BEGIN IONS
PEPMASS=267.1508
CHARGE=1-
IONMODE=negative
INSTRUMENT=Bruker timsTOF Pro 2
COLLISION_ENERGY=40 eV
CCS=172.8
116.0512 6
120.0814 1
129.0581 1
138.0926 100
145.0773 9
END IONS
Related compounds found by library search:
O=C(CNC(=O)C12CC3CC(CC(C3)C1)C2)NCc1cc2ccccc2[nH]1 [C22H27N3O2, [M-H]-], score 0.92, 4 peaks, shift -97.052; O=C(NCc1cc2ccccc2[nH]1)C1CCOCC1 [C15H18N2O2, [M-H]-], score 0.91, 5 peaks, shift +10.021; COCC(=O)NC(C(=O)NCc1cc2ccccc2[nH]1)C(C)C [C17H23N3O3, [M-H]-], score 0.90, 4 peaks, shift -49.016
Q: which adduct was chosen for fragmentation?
[M-H]-
Formula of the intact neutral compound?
C17H20N2O
Identify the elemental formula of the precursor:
C17H19N2O-
Identify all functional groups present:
amide; benzene ring; indole
Predicted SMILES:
O=C(NCc1cc2ccccc2[nH]1)C1CC2CCC1C2
Name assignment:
N-[(1H-indol-2-yl)methyl]bicyclo[2.2.1]heptane-2-carboxamide
